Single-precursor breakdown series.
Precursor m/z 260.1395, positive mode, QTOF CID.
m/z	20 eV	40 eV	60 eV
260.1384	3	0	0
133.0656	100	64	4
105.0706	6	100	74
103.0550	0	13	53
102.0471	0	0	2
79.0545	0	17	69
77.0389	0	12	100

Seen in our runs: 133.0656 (C9H9O+) tops the low-energy scan, 77.0389 (C6H5+) tops the high-energy scan.
{"adduct": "[M+H]+", "fragments": "133.0656 C9H9O+, 105.0706 C8H9+, 103.0550 C8H7+, 77.0389 C6H5+", "formula": "C14H17N3O2", "smiles": "Cc1cc(C)cc(C(=O)NCC(C)c2ncon2)c1", "name": "3,5-dimethyl-N-[2-(1,2,4-oxadiazol-3-yl)propyl]benzamide"}
